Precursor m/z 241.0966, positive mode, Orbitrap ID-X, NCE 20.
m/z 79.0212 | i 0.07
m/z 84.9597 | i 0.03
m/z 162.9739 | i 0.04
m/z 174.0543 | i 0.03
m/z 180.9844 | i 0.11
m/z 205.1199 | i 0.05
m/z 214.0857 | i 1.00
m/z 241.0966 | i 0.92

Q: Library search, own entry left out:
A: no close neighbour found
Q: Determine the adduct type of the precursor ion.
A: [M+H]+
Q: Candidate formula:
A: C9H13ClN6
Q: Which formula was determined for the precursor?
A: C9H14ClN6+
Q: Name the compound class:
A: Aminotriazines
Q: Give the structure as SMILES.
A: CCNc1nc(Cl)nc(NC(C)(C)C#N)n1
Q: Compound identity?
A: Cyanazine
